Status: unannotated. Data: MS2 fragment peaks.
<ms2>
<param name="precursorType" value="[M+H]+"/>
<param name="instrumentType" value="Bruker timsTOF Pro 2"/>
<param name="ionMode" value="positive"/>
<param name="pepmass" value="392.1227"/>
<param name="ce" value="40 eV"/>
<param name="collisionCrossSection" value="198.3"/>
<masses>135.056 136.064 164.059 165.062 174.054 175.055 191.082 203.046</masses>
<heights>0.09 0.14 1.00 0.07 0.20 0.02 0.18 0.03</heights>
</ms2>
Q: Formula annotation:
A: C19H16F3N3O3
Q: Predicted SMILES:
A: O=C1COc2cc(NC3CCN(c4ccc(C(F)(F)F)cc4)C3=O)ccc2N1
